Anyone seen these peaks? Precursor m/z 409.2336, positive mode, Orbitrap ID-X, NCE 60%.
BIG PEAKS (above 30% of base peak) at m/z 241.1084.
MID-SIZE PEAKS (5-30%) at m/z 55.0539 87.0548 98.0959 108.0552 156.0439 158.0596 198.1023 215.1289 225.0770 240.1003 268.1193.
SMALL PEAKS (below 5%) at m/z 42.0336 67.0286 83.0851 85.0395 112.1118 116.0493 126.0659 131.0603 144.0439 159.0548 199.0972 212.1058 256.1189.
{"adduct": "[M+H]+", "fragments": "268.1193 C14H14N5O+, 256.1189 C13H14N5O+, 225.0770 C12H9N4O+, 98.0959 C6H12N+, 83.0851 C6H11+, 55.0539 C4H7+", "formula": "C22H28N6O2", "rdbe": "12", "groups": "amide; aniline nitrogen; benzene ring; pyrimidine", "smiles": "Cc1cc2nn(CC(=O)N(C)C3CCCCC3)c(=O)n2c(Nc2ccccc2C)n1"}
